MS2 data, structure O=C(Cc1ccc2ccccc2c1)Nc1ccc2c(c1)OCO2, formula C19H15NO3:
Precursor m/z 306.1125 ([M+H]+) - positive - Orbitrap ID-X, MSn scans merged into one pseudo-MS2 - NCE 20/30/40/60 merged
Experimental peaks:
53.039 15
63.023 5
65.039 10
80.049 77
89.038 9
91.054 6
108.044 59
115.054 75
128.062 2
136.040 2
138.055 86
141.070 100
143.085 2
248.107 2
306.113 80
